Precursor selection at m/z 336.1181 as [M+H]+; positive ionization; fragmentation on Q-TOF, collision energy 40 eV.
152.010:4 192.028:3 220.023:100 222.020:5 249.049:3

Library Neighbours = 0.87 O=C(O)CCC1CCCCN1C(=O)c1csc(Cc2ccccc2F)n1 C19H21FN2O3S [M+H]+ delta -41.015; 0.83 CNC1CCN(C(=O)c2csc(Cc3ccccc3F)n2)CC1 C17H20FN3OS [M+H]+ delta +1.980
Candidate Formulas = C14H12F3N7 (+0.6 ppm), C16H18FN3O2S (+1.3 ppm), C21H15F2NO (-4.0 ppm), C13H16F3N3O4 (+4.6 ppm), C8H19F2N5O5S (+9.9 ppm); 68 CHNOPSFCl formulas within 10 ppm
Formula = C16H18FN3O2S
Fragments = 249.049 C12H10FN2OS+; 220.023 C11H7FNOS+
Smiles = CC(C)NC(=O)CNC(=O)c1csc(Cc2ccccc2F)n1
Name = 2-({2-[(2-fluorophenyl)methyl]-1,3-thiazol-4-yl}formamido)-N-(propan-2-yl)acetamide
